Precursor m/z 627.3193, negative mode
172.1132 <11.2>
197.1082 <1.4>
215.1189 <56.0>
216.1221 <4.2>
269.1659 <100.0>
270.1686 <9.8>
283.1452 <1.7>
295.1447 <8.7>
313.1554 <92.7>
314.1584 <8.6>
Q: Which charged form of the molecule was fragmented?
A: [2M-H]-
Q: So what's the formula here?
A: C18H22N2O3
Q: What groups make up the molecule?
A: carboxylic acid, amide, benzene ring, indole, pyrrolidine
Q: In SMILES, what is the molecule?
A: CC(C)(C)c1ccc2cc(C(=O)N3CCC(C(=O)O)C3)[nH]c2c1
Q: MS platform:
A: Bruker timsTOF Pro 2
Q: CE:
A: 60 eV
Q: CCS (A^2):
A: 248.2
